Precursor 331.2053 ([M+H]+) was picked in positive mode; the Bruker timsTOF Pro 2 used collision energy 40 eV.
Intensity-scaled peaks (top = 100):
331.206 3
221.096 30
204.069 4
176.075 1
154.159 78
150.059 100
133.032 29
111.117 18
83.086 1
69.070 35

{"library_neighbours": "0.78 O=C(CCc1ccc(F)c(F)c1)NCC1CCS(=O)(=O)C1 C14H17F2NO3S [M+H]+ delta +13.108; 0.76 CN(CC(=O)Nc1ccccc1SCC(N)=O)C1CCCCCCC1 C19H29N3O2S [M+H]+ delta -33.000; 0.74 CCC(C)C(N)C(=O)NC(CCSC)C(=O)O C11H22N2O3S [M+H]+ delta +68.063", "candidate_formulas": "C16H30N2O3S (+0.9 ppm), C12H29F2N4O2P (-4.8 ppm), C18H31ClO3 (+5.6 ppm), C17H31O4P (+6.1 ppm); 21 CHNOPSFCl formulas within 10 ppm", "formula": "C16H30N2O3S", "fragments": "154.159 C10H20N+; 150.059 C5H12NO2S+; 133.032 C5H9O2S+; 111.117 C8H15+; 69.070 C5H9+", "smiles": "CC(NC1CC(C)(C)CC1C)C(=O)NCC1CCS(=O)(=O)C1"}
